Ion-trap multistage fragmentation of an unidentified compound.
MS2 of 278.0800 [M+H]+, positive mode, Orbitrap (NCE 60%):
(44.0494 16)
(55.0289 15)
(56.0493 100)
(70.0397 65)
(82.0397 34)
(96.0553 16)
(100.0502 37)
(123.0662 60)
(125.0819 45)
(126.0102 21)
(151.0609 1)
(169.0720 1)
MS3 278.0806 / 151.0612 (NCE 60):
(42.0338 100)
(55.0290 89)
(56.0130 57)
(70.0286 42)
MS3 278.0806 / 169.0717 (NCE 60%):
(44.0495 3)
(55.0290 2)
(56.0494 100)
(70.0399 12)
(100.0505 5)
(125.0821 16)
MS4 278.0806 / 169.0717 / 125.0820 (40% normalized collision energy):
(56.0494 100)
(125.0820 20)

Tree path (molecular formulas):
C12H13ClN5O+, minus C6H6ClN gives C6H7N4O+
- Composition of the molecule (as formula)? C12H12ClN5O
- Which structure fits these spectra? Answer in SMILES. O=C(Nc1ccccc1Cl)N1CCn2cnnc2C1
